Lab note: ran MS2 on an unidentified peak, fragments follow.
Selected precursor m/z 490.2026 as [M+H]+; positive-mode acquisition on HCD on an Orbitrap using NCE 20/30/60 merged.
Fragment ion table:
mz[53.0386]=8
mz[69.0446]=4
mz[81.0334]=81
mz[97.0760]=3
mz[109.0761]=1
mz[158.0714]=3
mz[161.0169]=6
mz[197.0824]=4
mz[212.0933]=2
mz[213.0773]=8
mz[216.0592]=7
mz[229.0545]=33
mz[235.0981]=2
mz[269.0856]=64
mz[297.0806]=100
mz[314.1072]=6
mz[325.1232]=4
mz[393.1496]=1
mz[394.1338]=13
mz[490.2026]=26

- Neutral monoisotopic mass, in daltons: 489.1947
- PRECURSOR_FORMULA: C25H28N7O2S+
- What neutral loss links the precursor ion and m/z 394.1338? C5H8N2
- MolecularFormula: C25H27N7O2S
- Moieties: amide, thioether, benzene ring, furan, pyrazole, pyrimidine
- SMILES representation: c1(CCn2nc(C)cc2C)nc2c3ccccc3nc(SC(CC)C(=O)NCc3ccco3)n2n1
